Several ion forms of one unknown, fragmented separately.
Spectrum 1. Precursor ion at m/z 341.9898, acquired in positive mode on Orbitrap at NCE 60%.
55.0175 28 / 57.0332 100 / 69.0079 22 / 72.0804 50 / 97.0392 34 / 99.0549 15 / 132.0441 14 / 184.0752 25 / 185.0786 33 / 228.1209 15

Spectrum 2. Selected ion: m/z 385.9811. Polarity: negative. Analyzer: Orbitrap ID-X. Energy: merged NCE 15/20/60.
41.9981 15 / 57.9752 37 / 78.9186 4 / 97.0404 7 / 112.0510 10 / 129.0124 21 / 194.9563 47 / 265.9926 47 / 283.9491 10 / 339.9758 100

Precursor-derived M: 340.9825 from 341.9898 as [M+H]+, 340.9829 from 385.9811 as [M+HCOO]-.
FORMULA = C12H12BrN3O2S
FRAGMENTS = from the [M+HCOO]- precursor, 339.9758 C12H11BrN3O2S-; 283.9491 C9H7BrN3OS-; 129.0124 C4H5N2OS-; 57.9752 CNS-; 41.9981 CNO-
SMILES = CCc1nnc(SCC(=O)Nc2cccc(Br)c2)o1
